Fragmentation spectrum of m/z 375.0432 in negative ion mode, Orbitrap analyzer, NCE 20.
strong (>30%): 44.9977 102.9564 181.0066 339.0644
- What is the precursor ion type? [M+Cl]-
- Deduce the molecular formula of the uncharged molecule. C15H12N6O2S
- Functional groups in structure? amide; benzene ring; thiophene
- SMILES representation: Cn1nnc2ccc(-c3noc(CNC(=O)c4cccs4)n3)cc21
